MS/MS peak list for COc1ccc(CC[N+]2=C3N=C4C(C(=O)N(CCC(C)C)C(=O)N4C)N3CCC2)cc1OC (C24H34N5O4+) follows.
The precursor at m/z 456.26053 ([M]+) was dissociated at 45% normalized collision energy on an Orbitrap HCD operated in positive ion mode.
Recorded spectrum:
mz_values: [150.06758,165.09122,221.09123,304.17853,315.18314,343.17612,386.18463]
intensity_values: [19,100,6,7,26,5,12]
label: ["C9H10O2+","C10H13O2+",null,null,null,"C18H23N4O3+",null]
